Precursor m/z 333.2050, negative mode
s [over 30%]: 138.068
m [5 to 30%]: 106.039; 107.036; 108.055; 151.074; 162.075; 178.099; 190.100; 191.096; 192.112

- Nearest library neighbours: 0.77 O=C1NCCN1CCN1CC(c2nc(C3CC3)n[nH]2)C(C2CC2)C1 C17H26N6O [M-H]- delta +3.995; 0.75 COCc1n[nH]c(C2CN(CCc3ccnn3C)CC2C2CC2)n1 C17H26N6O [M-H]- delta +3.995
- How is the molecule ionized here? [M-H]-
- Determine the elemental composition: C16H26N6O2
- Can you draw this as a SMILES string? COCc1n[nH]c(C2CN(CCN3CCNC3=O)CC2C2CC2)n1
- Instrument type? Bruker timsTOF Pro 2
- CE: 60 eV
- Collision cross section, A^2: 181.8
